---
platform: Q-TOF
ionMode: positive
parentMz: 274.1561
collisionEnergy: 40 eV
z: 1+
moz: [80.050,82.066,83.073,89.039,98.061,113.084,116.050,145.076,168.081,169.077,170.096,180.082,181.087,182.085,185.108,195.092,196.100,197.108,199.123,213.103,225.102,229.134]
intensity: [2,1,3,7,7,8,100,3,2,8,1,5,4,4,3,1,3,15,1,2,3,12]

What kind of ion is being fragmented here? [M+H]+. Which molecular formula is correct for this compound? C15H19N3O2. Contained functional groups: amide, methoxy, tertiary amine, nitrile, benzene ring, pyrrolidine. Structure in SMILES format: c1(C#N)ccccc1CN1CCCC1(COC)C(N)=O. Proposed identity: 1-[(2-cyanophenyl)methyl]-2-(methoxymethyl)pyrrolidine-2-carboxamide.
